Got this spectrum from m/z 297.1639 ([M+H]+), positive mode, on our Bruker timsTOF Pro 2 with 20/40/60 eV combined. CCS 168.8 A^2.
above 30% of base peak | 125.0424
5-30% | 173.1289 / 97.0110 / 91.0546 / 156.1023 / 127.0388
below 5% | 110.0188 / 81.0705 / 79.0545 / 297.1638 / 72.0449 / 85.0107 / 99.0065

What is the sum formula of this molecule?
C15H24N2O2S
Best-matching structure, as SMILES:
Cc1ccc(C(C)NCC2CCC(C(=O)N(C)C)O2)s1
